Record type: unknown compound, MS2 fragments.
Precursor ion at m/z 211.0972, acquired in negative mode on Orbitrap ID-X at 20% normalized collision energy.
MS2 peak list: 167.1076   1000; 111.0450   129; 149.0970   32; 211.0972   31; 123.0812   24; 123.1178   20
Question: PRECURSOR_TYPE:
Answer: [M-H]-
Question: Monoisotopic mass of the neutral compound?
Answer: 212.1049
Question: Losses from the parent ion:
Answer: CO2 (carbon dioxide) to 167.1076
Question: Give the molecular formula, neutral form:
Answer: C11H16O4
Question: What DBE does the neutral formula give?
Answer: 4
Question: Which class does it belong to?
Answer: Fatty acids and conjugates
Question: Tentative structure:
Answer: CC(=CC(=O)O)C=C(C)CC(C)C(=O)O
